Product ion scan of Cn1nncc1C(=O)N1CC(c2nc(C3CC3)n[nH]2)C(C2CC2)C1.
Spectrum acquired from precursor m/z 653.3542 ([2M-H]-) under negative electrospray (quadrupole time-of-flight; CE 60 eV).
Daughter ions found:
strong (>30%): 217.1455 326.1738
medium (5-30%): 215.1290
weak (<5%): 134.0724 188.1194 243.1236
